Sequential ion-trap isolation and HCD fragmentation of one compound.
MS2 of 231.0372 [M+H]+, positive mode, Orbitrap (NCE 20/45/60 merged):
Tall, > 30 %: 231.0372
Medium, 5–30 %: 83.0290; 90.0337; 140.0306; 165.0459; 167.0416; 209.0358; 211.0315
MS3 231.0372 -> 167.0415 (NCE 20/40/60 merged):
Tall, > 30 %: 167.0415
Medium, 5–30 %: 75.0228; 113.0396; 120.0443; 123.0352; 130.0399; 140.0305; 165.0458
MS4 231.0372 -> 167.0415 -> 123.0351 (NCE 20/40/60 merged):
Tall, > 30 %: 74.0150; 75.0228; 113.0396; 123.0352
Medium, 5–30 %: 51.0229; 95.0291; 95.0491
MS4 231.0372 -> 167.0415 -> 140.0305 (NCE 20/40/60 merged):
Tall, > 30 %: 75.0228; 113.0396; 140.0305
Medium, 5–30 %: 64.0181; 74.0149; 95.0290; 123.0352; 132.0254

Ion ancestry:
C9H6F3N2O2+ -(CHFO2)-> C8H5F2N2+ -(C2HF)-> C6H4FN2+
C9H6F3N2O2+ -(CHFO2)-> C8H5F2N2+ -(CHN)-> C7H4F2N+
formula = C9H5F3N2O2
smiles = O=C(O)c1ccc2nc(C(F)(F)F)[nH]c2c1
